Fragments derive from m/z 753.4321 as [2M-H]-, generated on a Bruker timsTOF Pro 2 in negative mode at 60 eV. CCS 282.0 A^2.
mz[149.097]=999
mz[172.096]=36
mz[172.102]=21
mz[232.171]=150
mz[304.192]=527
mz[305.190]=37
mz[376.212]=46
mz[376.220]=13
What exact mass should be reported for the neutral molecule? 377.2202. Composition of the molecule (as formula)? C21H31NO5. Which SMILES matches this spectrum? Cc1ccc(C(C)C)c(OC(C)C(=O)N(CCC(=O)O)C2CCOCC2)c1.
